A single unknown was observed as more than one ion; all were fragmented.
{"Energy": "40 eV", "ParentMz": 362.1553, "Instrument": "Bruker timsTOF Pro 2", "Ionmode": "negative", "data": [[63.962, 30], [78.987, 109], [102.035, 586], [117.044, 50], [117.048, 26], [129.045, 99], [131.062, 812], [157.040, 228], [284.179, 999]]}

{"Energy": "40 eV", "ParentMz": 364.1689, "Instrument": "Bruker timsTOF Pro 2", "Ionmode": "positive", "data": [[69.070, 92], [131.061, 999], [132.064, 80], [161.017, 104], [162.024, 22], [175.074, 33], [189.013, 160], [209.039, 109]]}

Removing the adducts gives 363.1626 from 362.1553 as [M-H]-; 363.1616 from 364.1689 as [M+H]+.
Molecular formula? C18H25N3O3S. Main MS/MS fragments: from the [M+H]+ precursor, 189.013 C9H5N2OS+, 161.017 C8H5N2S+, 131.061 C8H7N2+, 69.070 C5H9+. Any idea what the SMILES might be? CS(=O)(=O)N(CC(=O)NC1CCCCCCC1)c1cccc(C#N)c1. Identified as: 2-[N-(3-cyanophenyl)methanesulfonamido]-N-cyclooctylacetamide.
